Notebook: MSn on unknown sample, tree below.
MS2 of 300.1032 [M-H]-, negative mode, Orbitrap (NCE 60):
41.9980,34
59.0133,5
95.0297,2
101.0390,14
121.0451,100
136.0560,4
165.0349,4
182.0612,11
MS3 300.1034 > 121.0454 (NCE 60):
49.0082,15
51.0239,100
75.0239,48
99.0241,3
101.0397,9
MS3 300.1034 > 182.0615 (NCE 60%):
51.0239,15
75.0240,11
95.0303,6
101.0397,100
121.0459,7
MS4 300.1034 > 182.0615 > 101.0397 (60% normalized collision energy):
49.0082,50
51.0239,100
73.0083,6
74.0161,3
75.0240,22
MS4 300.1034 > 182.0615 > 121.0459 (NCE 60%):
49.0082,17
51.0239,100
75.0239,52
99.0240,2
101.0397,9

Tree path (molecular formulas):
C17H15FNO3- -(C9H9NO3)-> C8H6F-
{"formula": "C17H16FNO3", "smiles": "O=C(O)CC(NC(=O)Cc1ccccc1)c1cccc(F)c1"}
